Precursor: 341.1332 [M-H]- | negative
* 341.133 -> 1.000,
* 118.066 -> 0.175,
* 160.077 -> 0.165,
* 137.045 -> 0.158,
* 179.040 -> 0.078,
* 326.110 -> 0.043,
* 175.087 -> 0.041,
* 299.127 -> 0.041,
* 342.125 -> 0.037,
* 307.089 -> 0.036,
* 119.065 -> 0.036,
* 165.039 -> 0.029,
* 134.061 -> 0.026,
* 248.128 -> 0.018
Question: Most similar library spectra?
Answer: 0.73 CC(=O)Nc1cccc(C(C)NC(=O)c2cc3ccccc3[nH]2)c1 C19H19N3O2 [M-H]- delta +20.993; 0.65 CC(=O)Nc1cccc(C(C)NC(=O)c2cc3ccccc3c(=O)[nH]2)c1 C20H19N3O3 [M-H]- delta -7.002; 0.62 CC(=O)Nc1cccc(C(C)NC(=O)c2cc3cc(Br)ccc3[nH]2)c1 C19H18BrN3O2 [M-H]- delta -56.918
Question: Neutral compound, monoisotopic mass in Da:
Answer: 342.1402
Question: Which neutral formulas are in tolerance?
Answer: C19H22N2O2S (+0.8 ppm), C18H24ClFO3 (+2.0 ppm), C11H26N4O4S2 (+2.7 ppm), C12H19FN8OS (+5.3 ppm), C11H19ClN10O (-7.9 ppm); 66 CHNOPSFCl formulas within 10 ppm
Question: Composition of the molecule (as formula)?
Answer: C19H22N2O2S
Question: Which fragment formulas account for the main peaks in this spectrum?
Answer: 326.110 C18H18N2O2S-, 307.089 C18H15N2OS-, 179.040 C9H9NOS-, 175.087 C10H11N2O-, 160.077 C10H10NO-, 137.045 C8H9S-, 118.066 C8H8N-
Question: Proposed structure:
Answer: CC(=O)Nc1cccc(C(C)NC(=O)C2CC2c2ccc(C)s2)c1
Question: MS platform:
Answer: Bruker timsTOF Pro 2
Question: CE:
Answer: 20/40/60 eV combined
Question: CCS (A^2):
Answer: 188.6
